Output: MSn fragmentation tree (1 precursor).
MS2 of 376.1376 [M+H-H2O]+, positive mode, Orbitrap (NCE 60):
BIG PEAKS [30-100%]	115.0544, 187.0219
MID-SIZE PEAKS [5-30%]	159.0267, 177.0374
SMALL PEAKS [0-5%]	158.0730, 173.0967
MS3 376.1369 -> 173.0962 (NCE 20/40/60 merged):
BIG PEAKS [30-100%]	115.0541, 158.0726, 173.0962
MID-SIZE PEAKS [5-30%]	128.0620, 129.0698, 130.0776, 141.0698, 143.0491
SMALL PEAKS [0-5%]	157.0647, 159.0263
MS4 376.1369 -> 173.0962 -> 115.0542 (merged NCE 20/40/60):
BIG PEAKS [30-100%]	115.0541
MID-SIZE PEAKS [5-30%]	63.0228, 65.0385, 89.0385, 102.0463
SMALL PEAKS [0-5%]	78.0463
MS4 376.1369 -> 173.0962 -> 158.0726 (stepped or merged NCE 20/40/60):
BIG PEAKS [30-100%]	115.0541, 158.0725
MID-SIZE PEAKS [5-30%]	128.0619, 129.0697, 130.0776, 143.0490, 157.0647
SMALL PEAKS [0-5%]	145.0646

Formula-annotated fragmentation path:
C23H22NO2S+ -(C11H9NOS)-> C12H13O+ -(C3H6O)-> C9H7+
C23H22NO2S+ -(C11H9NOS)-> C12H13O+ -(CH3)-> C11H10O+
{"formula": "C23H23NO3S", "smiles": "COc1ccc2c(c1)CCCC2(O)CNC(=O)c1ccc(-c2ccsc2)cc1", "name": "N-[(1-hydroxy-6-methoxy-1,2,3,4-tetrahydronaphthalen-1-yl)methyl]-4-(thiophen-3-yl)benzamide"}
